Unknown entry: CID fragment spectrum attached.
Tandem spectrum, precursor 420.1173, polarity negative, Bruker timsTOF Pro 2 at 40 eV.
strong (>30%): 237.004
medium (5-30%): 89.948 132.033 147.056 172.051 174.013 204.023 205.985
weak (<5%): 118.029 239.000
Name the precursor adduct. [M-H]-. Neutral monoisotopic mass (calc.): 421.1242. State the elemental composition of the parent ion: C18H22N5O3S2-. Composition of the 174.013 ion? C8H4N3S-. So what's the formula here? C18H23N5O3S2. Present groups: amide, methoxy, aniline nitrogen, thioether, benzene ring, piperazine. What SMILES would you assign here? COc1ccccc1Nc1nnc(SC(C)C(=O)N2CCN(C(C)=O)CC2)s1.
